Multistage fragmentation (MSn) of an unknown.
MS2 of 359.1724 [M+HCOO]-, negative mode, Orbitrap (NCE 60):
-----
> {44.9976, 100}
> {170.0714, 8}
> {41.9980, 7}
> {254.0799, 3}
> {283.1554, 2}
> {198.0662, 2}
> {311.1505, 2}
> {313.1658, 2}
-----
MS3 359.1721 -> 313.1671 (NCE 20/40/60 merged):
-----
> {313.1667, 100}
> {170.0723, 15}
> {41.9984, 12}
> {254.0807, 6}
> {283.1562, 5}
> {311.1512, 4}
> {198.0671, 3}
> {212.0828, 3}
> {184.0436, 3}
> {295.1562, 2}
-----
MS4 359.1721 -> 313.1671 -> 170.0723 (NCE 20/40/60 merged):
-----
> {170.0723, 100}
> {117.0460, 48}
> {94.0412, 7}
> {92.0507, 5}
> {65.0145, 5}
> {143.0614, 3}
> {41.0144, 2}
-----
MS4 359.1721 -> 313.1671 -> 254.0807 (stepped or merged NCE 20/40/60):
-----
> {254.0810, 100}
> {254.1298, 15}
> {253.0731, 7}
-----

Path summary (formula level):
C18H23N4O4- -(CH2O2)-> C17H21N4O2- -(C7H13NO2)-> C10H8N3-
formula	C17H22N4O2
smiles	CCC(C)C(CO)NC(=O)c1cccc(Nc2ncccn2)c1
